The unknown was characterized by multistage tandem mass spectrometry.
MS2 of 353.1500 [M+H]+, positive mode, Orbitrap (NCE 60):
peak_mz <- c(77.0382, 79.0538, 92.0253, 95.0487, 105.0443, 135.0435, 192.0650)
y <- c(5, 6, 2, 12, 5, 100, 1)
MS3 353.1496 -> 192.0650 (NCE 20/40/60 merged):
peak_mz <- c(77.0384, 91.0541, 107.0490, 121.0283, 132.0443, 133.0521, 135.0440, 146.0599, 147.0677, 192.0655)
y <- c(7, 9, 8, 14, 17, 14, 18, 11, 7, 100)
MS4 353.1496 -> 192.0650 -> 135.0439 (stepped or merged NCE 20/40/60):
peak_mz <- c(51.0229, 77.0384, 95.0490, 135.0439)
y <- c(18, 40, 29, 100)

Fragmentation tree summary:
C20H21N2O4+ -(C10H11NO)-> C10H10NO3+ -(C2H3NO)-> C8H7O2+
Question: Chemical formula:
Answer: C20H20N2O4
Question: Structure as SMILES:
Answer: C(=O)(OC)C(Cc1c[nH]c2ccccc12)NC(=O)c1ccccc1OC
